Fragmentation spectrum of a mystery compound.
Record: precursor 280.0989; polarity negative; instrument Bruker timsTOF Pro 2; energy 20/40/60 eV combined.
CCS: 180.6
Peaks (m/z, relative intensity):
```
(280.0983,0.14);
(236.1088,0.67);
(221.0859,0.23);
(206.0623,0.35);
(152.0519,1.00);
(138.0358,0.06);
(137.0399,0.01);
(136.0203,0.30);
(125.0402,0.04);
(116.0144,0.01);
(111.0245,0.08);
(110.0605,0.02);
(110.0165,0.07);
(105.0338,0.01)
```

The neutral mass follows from [M-H]- as 280.0989 + 1.0073 = 281.1062 Da.
Mass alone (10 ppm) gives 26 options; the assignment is C14H16FNO4, error -0.6 ppm, RDBE 7.
Annotated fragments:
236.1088 C13H15FNO2-, loss of carbon dioxide (CO2)
221.0859 C12H12FNO2-, loss of C2H3O2
206.0623 C11H9FNO2-, loss of C3H6O2
152.0519 C8H7FNO-, loss of C6H8O3
Annotation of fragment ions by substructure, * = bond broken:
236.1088 *C1(C(=O)NC(C)c2ccc(OC)c(F)c2)CC1
Confirmed: COc1ccc(C(C)NC(=O)C2(C(=O)O)CC2)cc1F (C14H16FNO4).
